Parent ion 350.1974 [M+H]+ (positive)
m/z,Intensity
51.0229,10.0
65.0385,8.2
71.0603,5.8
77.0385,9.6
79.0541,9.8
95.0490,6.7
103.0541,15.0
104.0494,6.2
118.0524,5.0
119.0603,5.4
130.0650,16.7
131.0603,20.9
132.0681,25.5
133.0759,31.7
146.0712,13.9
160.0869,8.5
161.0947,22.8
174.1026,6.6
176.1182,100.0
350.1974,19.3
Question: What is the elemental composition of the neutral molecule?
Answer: C20H23N5O
Question: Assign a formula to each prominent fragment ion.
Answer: 176.1182 C10H14N3+; 161.0947 C9H11N3+; 146.0712 C8H8N3+; 133.0759 C8H9N2+; 132.0681 C8H8N2+; 131.0603 C8H7N2+; 130.0650 C9H8N+; 51.0229 C4H3+
Question: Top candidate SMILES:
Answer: CN(C)c1ncc2c(n1)CCC(NC(=O)Cn1ccc3ccccc31)C2
Question: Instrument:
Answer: Orbitrap ID-X, MSn scans merged into one pseudo-MS2
Question: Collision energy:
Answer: NCE 20/40/45/60 merged
